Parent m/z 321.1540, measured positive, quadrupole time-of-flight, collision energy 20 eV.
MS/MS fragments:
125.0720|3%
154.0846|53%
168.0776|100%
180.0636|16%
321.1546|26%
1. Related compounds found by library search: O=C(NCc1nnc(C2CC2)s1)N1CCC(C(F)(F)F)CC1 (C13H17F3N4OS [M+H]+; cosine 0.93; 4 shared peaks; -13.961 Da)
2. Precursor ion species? [M+H]+
3. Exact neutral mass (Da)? 320.1460
4. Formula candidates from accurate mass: C9H21N8O3P (-2.2 ppm), C13H19F3N4O2 (+2.2 ppm), C15H25FO4S (+3.0 ppm), C10H20N6O6 (+7.2 ppm); 35 CHNOPSFCl formulas within 10 ppm
5. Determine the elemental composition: C13H19F3N4O2
6. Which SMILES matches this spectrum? C1C(C(F)(F)F)CCCN1C(=O)NCCCc1nc(C)no1
